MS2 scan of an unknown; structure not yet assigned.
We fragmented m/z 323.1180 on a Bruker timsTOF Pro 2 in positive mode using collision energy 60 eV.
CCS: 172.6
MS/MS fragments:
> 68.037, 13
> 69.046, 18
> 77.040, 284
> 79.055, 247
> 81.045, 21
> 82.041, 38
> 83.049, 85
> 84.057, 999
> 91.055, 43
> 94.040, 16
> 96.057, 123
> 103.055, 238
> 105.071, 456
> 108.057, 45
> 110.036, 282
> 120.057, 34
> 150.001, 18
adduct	[M+H]+
neutral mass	322.1100
fragments	105.071 C8H9+, 84.057 C3H6N3+, 77.040 C6H5+
diagnostic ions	91.055 = benzyl/tropylium, 77.040 = phenyl
formula	C14H18N4O3S
rdbe	8
smiles	CCc1ccccc1S(=O)(=O)NCCC(=O)Nc1ncc[nH]1
name	3-(2-ethylbenzenesulfonamido)-N-(1H-imidazol-2-yl)propanamide
